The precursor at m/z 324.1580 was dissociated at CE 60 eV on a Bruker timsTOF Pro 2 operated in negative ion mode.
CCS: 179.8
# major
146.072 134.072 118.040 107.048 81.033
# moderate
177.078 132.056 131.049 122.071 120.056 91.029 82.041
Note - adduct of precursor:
[M-H]-
Elemental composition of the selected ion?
C16H18N7O-
Assigned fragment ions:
146.072 C8H8N3-, 134.072 C7H8N3-, 132.056 C7H6N3-, 122.071 C6H8N3-, 120.056 C6H6N3-, 118.040 C6H4N3-, 82.041 C3H4N3-, 81.033 C5H5O-
Molecular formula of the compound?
C16H19N7O
Structure, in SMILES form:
Cc1nn(C)c2ncc(C(=O)N3CCCCC3c3nc[nH]n3)cc12
